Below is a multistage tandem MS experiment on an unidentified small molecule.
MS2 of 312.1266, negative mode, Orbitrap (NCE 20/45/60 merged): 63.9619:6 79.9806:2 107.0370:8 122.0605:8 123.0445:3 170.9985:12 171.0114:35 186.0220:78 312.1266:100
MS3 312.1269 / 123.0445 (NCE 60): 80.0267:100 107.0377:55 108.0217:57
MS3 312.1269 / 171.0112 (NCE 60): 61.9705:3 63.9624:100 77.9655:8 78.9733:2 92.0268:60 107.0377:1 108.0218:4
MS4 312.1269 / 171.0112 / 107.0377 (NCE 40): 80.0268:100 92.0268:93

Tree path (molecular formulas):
C15H22NO4S-, minus C8H15NO gives C7H7O3S-
{"adduct": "[M-H]-", "formula": "C15H23NO4S", "smiles": "COc1cccc(S(=O)(=O)NCC(O)C2CCCCC2)c1"}
